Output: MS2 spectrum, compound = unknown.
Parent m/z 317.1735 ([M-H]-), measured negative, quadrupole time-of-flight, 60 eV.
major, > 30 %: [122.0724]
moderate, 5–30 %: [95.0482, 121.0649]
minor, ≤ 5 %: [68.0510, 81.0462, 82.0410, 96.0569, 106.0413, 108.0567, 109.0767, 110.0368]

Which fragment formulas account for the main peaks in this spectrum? 122.0724 C6H8N3-; 108.0567 C5H6N3-; 106.0413 C5H4N3-; 96.0569 C4H6N3-; 82.0410 C3H4N3-. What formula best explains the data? C15H22N6O2. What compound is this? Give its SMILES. CCn1cc(C(=O)NCC2CCC(c3nc(C)n[nH]3)O2)c(C)n1. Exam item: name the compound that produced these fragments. 1-ethyl-3-methyl-N-{[(2R,5S)-5-(3-methyl-1H-1,2,4-triazol-5-yl)oxolan-2-yl]methyl}-1H-pyrazole-4-carboxamide.
